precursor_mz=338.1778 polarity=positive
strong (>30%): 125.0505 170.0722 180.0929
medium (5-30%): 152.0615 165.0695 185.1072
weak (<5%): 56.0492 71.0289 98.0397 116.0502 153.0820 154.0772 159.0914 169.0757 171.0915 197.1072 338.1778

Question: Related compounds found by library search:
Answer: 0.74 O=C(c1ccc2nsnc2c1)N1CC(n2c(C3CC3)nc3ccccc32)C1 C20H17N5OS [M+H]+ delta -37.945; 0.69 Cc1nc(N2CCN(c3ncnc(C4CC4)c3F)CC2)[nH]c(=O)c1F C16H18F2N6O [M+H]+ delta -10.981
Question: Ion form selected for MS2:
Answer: [M+H]+
Question: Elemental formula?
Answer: C19H20FN5
Question: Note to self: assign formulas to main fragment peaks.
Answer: 185.1072 C12H13N2+; 180.0929 C9H11FN3+; 170.0722 C10H8N3+; 152.0615 C7H7FN3+; 125.0505 C6H6FN2+
Question: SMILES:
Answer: C1C(n2c(C3CC3)nc3ccccc32)CN1c1ncnc(CC)c1F
Question: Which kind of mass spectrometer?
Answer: Orbitrap ID-X
Question: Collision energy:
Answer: NCE 45%
